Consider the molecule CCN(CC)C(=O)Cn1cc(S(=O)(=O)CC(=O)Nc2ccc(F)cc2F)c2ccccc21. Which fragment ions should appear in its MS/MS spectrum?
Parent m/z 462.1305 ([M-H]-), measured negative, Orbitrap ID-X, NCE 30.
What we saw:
* 333.0906;0.04
* 307.1111;1.00
* 279.0798;0.07
* 208.0427;0.15
* 207.0349;0.22
* 206.0270;0.02
* 194.0273;0.07
* 192.0115;0.28
* 142.0654;0.42
* 78.9853;0.97
* 63.9618;0.06
